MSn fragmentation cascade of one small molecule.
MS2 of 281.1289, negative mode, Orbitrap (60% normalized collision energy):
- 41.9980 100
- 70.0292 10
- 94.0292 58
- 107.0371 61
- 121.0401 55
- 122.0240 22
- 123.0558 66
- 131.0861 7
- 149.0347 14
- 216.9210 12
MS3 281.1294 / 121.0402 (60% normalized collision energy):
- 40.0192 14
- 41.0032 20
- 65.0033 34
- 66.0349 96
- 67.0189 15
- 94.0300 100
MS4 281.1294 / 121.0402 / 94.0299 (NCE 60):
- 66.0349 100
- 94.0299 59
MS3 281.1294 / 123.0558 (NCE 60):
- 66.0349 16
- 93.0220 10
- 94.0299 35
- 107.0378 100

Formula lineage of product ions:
C17H17N2O2-, minus C11H12O gives C6H5N2O-, minus CHN gives C5H4NO-
C17H17N2O2-, minus C11H10O gives C6H7N2O-
1. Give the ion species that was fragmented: [M-H]-
2. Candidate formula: C17H18N2O2
3. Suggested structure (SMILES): CC1(c2ccccc2)CC1C(=O)NCc1cncc(O)c1
